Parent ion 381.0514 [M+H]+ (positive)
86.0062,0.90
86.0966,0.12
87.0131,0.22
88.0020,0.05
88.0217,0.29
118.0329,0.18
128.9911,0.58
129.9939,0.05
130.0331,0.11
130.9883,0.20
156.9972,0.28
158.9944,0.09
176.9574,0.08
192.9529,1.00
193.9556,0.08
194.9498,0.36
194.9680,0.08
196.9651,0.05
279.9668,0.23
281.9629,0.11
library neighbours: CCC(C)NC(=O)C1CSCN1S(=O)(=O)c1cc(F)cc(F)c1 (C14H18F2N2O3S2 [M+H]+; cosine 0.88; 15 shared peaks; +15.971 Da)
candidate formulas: C14H18ClFN2O3S2 (+2.6 ppm), C11H17Cl2F3N4OS (-2.9 ppm), C15H5FN8O4 (+6.2 ppm), C11H13F5N2O5S (-6.3 ppm); 202 CHNOPSFCl formulas within 10 ppm
formula: C14H18ClFN2O3S2
precursor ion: C14H19ClFN2O3S2+
fragments: 279.9668 C9H8ClFNO2S2+; 118.0329 C4H8NOS+; 88.0217 C3H6NS+; 86.0966 C5H12N+; 86.0062 C3H4NS+
rdbe: 6
smiles: CC(C)N(C)C(=O)C1CSCN1S(=O)(=O)c1cc(F)ccc1Cl
instrument: Bruker timsTOF Pro 2
collision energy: 40 eV
ccs: 174.9
